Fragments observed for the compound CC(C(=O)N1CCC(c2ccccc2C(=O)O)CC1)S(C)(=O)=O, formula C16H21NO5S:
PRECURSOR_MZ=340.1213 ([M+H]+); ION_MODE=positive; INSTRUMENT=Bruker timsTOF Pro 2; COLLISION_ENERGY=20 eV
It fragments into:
{m/z 117.0704 | RelativeIntensity 10 / m/z 143.0860 | RelativeIntensity 33 / m/z 188.1074 | RelativeIntensity 100 / m/z 204.1021 | RelativeIntensity 2 / m/z 261.1372 | RelativeIntensity 5 / m/z 294.1170 | RelativeIntensity 2 / m/z 322.1118 | RelativeIntensity 4 / m/z 340.1222 | RelativeIntensity 12}
Ion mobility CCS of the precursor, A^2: 177.5
